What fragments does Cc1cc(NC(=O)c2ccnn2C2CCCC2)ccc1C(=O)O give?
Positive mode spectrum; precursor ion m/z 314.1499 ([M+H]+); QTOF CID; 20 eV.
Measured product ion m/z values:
• 95.0248, 20
• 134.0609, 100
• 246.0879, 75
• 314.1500, 3
